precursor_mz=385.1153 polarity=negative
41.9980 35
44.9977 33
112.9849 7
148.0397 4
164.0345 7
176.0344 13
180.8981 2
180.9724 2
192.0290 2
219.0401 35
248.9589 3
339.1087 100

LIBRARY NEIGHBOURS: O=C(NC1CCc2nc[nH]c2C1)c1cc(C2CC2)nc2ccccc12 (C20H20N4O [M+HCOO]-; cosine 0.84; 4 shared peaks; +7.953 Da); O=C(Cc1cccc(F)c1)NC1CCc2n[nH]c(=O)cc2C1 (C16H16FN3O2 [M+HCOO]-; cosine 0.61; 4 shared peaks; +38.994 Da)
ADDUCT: [M+HCOO]-
NEUTRAL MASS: 340.1172
CANDIDATE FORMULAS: C17H16N4O4 (-0.2 ppm), C9H17F5N4O4 (+0.3 ppm), C10H18F6N4S (+4.3 ppm); 38 CHNOPSFCl formulas within 5 ppm
FORMULA: C17H16N4O4
FRAGMENTS: 339.1087 C17H15N4O4-; 44.9977 CHO2-; 41.9980 CNO-
NEUTRAL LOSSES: CH2O2 (formic acid from the adduct) to 339.1087
DIAGNOSTIC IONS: 41.9980 = cyanate
SMILES: CCn1cccc1-c1noc(CNC(=O)c2ccc3c(c2)OCO3)n1
INSTRUMENT: Orbitrap ID-X
COLLISION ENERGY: NCE 15/20/60 merged
